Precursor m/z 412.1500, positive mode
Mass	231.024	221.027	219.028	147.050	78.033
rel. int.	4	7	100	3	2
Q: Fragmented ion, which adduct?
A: [M+H]+
Q: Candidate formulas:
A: C22H19F6N (+1.3 ppm), C22H22FN3O2S (+2.5 ppm), C18H23F5NO2P (+9.9 ppm); 158 CHNOPSFCl formulas within 10 ppm
Q: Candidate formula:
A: C22H22FN3O2S
Q: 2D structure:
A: COc1ccnc(N2CCN(C(=O)c3cc(C)c(-c4ccc(F)cc4)s3)CC2)c1
Q: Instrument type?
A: Bruker timsTOF Pro 2
Q: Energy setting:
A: 40 eV
Q: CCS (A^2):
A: 197.6
